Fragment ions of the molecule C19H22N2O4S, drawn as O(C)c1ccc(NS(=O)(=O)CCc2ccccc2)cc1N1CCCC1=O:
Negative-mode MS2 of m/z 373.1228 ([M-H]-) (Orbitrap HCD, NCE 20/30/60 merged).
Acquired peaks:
<mass_to_charge>190.0738 205.0972 373.1217 269.0592 63.9619 161.0712 358.0984 169.0320</mass_to_charge>
<h>100.0 76.3 14.4 11.3 10.0 5.5 4.9 3.0</h>
